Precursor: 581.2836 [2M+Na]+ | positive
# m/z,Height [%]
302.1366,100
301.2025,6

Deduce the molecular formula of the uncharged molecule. C15H21NO4. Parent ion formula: C30H42N2NaO8+. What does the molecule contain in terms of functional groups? amide; methoxy; benzene ring; morpholine. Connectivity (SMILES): COC(OC)C(=O)N1CCOC(C)(c2ccccc2)C1. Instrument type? Bruker timsTOF Pro 2. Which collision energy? stepped 20/40/60 eV. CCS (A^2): 237.3.
